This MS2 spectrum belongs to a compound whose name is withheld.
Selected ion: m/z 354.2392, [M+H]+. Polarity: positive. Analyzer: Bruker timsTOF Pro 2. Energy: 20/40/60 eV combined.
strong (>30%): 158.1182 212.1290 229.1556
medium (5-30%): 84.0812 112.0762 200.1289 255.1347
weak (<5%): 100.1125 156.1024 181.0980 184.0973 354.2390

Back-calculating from [M+H]+, 354.2392 - 1.0073 yields a neutral mass of 353.2319 Da.
Filtering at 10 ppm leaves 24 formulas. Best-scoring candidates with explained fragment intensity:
C11H31N9O2S -0.6 ppm, 98%
C18H31N3O4 +1.3 ppm, 100%
C16H33F2N3OS +1.9 ppm, 85%
C12H32N7O3P +4.2 ppm, 80%
Fragment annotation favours C18H31N3O4, with a +1.3 ppm error and RDBE of 5.
Interpretation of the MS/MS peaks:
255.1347 C12H19N2O4+, loss of C6H13N
229.1556 C11H21N2O3+, loss of C7H11NO
212.1290 C11H18NO3+, loss of C7H14N2O
158.1182 C8H16NO2+, loss of C10H16N2O2
112.0762 C6H10NO+, loss of C12H22N2O3
Each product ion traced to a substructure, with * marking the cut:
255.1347 *C(=O)NCCC(=O)N1CCC(C(=O)OCC)CC1
229.1556 *NCCC(=O)N1CCC(C(=O)OCC)CC1
212.1290 *CCC(=O)N1CCC(C(=O)OCC)CC1
158.1182 *N1CCC(C(=O)OCC)CC1
The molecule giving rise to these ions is CCOC(=O)C1CCN(C(=O)CCNC(=O)NC2CCCCC2)CC1 (C18H31N3O4).
